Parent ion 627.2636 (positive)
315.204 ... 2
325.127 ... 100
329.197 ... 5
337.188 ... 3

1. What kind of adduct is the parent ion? [2M+Na]+
2. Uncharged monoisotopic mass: 302.1379
3. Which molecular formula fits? C15H18N4O3
4. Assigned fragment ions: 325.127 C15H18N4NaO3+
5. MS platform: Bruker timsTOF Pro 2
6. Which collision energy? stepped 20/40/60 eV
7. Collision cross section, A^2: 242.3
